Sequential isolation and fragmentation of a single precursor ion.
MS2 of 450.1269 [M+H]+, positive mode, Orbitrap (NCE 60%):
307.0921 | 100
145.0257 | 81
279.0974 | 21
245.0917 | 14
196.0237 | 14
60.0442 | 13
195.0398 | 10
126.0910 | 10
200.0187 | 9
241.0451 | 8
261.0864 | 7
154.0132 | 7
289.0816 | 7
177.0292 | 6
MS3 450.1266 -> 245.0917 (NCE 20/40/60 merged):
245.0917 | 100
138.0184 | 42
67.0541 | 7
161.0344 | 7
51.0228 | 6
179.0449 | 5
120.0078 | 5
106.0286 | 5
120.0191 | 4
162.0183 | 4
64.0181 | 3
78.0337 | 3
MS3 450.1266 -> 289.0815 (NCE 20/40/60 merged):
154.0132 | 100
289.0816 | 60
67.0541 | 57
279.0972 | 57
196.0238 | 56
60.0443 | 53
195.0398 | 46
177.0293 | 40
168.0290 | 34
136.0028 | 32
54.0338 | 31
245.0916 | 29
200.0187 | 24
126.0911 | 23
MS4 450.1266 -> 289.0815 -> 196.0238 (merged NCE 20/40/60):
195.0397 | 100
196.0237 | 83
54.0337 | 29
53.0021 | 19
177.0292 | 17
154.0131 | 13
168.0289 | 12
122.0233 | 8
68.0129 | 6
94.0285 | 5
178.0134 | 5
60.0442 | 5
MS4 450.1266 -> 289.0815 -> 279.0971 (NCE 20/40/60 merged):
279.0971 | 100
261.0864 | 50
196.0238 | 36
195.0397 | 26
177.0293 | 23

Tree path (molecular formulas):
C21H19F3N3O5+ -(C8H6F3NO2)-> C13H13N2O3+
C21H19F3N3O5+ -(C7H6F3N)-> C14H13N2O5+
FORMULA	C21H18F3N3O5
SMILES	O=C(NCc1c(F)cc(F)cc1F)c1cn2c(c(O)c1=O)C(=O)N1C3CCC(C3)OC1C2
NAME	Bictegravir
